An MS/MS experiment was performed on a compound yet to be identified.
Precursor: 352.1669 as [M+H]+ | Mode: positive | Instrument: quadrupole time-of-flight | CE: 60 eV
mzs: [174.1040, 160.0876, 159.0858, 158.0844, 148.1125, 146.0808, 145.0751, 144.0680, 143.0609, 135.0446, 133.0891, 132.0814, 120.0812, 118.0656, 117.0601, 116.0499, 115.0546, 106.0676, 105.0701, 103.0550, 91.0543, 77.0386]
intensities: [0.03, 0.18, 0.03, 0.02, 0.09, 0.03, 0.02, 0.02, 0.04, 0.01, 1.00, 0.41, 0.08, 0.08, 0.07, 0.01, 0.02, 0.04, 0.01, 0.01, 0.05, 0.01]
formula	C20H21N3O3
smiles	CCc1cccc(C)c1NCc1noc(C2COc3ccccc3O2)n1
name	N-{[5-(2,3-dihydro-1,4-benzodioxin-2-yl)-1,2,4-oxadiazol-3-yl]methyl}-2-ethyl-6-methylaniline
